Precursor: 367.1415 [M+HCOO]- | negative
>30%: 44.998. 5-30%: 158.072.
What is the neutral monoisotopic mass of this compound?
322.1430
Provide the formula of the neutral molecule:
C18H18N4O2
Deduced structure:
COc1cccc(C(=O)NCc2ccnc(-c3cnn(C)c3)c2)c1
MS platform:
Orbitrap ID-X
Collision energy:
NCE 60%
